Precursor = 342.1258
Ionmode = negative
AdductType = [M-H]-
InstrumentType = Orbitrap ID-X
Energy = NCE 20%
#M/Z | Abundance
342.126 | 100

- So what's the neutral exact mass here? 343.1332
- What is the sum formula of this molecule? C18H18FN3O3
